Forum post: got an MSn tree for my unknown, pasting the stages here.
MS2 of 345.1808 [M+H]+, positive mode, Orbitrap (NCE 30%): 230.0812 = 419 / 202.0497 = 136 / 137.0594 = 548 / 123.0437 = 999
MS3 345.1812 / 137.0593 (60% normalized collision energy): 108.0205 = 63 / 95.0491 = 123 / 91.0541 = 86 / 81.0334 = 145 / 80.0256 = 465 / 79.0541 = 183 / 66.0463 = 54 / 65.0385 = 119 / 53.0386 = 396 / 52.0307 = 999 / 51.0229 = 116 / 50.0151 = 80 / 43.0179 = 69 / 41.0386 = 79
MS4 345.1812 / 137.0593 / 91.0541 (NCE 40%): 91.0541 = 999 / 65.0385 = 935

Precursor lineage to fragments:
C19H25N2O4+, minus C11H16N2O2 gives C8H9O2+, minus CH2O2 gives C7H7+
formula	C19H24N2O4
smiles	CCCc1occc1C(=O)N1CCN(C(=O)c2cc(C)oc2C)CC1
